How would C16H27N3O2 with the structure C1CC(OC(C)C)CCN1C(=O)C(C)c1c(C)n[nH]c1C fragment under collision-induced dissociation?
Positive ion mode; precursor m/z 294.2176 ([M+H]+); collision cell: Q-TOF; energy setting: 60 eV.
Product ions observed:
Ion m/z | 67.0419 | 68.0497 | 80.0498 | 81.0568 | 82.0654 | 83.0727 | 84.0806 | 95.0607 | 97.0759 | 108.0683 | 123.0921
Relative intensity | 6.2 | 5.5 | 4.4 | 2.6 | 13.0 | 3.7 | 2.9 | 3.9 | 2.7 | 3.3 | 100.0
ion | C4H5N+ | C4H6N+ | C5H6N+ | C5H7N+ | C5H8N+ | C5H9N+ | C5H10N+ | C5H7N2+ | C5H9N2+ | C6H8N2+ | C7H11N2+
CCS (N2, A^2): 181.2
